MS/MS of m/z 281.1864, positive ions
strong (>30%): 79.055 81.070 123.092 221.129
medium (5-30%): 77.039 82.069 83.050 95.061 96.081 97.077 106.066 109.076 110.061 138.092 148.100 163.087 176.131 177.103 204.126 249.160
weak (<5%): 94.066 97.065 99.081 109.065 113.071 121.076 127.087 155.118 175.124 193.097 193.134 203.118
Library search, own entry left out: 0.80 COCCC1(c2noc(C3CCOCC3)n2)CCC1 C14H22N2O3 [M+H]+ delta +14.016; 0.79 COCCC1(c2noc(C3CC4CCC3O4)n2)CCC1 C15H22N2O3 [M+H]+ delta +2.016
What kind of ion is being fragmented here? [M+H]+
Neutral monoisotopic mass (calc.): 280.1787
Predicted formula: C15H24N2O3
Can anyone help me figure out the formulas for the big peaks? 221.129 C12H17N2O2+, 123.092 C7H11N2+, 95.061 C5H7N2+, 81.070 C6H9+, 79.055 C6H7+
Please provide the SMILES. COCCC1(c2noc(C3CCCOCC3)n2)CCC1
Name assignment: 3-[1-(2-methoxyethyl)cyclobutyl]-5-(oxepan-4-yl)-1,2,4-oxadiazole
MS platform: Bruker timsTOF Pro 2
Energy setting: 40 eV
CCS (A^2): 161.9
